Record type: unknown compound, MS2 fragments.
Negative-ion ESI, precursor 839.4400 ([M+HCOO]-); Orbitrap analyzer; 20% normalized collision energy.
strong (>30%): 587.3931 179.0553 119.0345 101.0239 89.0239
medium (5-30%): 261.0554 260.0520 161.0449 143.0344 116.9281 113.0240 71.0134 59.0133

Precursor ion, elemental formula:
C43H67O16-
Label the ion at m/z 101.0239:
C4H5O3-
Q: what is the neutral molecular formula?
C42H66O14
Total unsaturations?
10
Class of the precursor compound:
Lipids and lipid-like molecules > Prenol lipids > Terpene glycosides
Predicted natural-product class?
Terpenoids / Triterpenoids
Title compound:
Quinovic acid 3-O-(6-deoxy-beta-D-glucopyranoside) 28-O-beta-D-glucopyranosyl ester
Best-matching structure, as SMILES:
CC1CCC2(C(=O)OC3OC(CO)C(O)C(O)C3O)CCC3(C(=O)O)C(=CCC4C5(C)CCC(OC6OC(C)C(O)C(O)C6O)C(C)(C)C5CCC43C)C2C1C
Taxa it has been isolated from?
Uncaria tomentosa, Tetraena coccinea, Sinoadina racemosa, Tetraena alba
